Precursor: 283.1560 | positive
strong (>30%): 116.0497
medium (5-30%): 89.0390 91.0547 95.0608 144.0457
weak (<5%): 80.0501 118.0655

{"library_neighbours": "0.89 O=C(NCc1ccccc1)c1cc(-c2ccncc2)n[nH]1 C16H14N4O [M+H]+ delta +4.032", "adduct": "[M+H]+", "neutral_mass": "282.1481", "candidate_formulas": "C13H27FOS2 (0.0 ppm), C16H18N4O (+2.3 ppm), C11H24FN2O3P (-7.6 ppm), C13H22N4OS (-9.6 ppm); 19 CHNOPSFCl formulas within 10 ppm", "formula": "C16H18N4O", "rdbe": "10", "smiles": "Cn1cc(CCCNC(=O)c2ccc3cc[nH]c3c2)cn1", "instrument": "Bruker timsTOF Pro 2", "collision_energy": "60 eV", "ccs": "170.2"}
